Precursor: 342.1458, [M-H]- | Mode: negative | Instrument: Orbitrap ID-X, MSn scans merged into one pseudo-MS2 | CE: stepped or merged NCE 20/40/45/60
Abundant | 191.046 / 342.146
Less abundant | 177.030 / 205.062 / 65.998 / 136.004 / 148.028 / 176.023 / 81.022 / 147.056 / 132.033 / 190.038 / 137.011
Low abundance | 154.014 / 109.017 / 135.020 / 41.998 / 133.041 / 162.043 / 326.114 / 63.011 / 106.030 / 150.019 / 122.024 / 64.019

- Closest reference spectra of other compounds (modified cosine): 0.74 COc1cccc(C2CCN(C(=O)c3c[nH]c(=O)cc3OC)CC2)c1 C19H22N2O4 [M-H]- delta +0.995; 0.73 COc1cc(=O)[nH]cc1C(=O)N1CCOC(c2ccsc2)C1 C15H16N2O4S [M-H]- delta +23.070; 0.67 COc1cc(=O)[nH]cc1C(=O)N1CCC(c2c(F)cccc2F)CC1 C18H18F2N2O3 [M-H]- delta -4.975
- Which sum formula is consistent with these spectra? C18H21N3O4
- How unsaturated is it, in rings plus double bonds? 10
- Compound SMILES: COc1cccc(N2CCN(C(=O)c3c[nH]c(=O)cc3OC)CC2)c1
- Structure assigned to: 4-methoxy-5-[4-(3-methoxyphenyl)piperazine-1-carbonyl]-1,2-dihydropyridin-2-one
